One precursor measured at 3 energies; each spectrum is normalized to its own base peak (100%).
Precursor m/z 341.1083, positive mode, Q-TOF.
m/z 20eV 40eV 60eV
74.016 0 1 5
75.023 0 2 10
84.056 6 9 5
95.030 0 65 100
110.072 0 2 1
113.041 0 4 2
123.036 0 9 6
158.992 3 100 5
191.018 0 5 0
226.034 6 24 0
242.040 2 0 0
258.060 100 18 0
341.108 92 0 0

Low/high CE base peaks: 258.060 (C11H13FNO3S+) / 95.030 (C6H4F+).
- Ionized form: [M+H]+
- Label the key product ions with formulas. 258.060 C11H13FNO3S+, 226.034 C10H9FNO2S+, 158.992 C6H4FO2S+, 95.030 C6H4F+
- Formula: C14H17FN4O3S
- Molecular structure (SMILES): COC1CC(c2nncn2C)N(S(=O)(=O)c2ccc(F)cc2)C1
